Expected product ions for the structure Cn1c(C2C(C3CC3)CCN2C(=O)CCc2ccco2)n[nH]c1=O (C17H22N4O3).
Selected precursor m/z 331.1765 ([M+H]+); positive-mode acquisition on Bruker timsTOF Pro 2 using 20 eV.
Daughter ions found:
strong (>30%): 209.1404 [C10H17N4O+] 331.1774 [C17H23N4O3+] 110.0970 [C7H12N+]
medium (5-30%): 192.1139 [C10H14N3O+] 180.1138 [C9H14N3O+] 232.1340 [C14H18NO2+] 100.0514 [C3H6N3O+]
weak (<5%): 81.0341 [C5H5O+]
